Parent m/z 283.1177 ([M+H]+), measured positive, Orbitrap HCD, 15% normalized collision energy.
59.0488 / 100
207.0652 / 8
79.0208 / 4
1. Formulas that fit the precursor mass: C10H14F4N4O (+0.2 ppm), C14H18O6 (+0.3 ppm), C8H11FN10O (+1.0 ppm), C8H19FN6S2 (+2.7 ppm); 14 CHNOPSFCl formulas within 5 ppm
2. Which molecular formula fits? C14H18O6
3. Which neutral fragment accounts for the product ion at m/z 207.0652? C3H8O2
4. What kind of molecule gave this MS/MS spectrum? Benzene and substituted derivatives
5. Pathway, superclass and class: Shikimates and Phenylpropanoids > Phenolic acids (C6-C1) > Simple phenolic acids
6. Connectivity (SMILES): COCCOC(=O)c1ccccc1C(=O)OCCOC
7. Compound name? BIS(2-METHOXYETHYL) PHTHALATE
8. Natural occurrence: Lonicera japonica
